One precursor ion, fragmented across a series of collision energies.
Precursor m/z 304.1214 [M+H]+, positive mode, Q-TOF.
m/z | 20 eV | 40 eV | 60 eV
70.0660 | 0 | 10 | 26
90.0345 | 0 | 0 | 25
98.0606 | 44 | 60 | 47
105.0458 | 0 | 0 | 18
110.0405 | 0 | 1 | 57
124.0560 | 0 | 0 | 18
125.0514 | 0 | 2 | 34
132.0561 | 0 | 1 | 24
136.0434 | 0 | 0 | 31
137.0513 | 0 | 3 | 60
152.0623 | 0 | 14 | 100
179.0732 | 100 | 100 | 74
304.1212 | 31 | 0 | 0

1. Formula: C14H14FN5O2
2. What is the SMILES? C1CCC(C(=O)Nc2ccc(-c3nc[nH]n3)cc2F)NC1=O
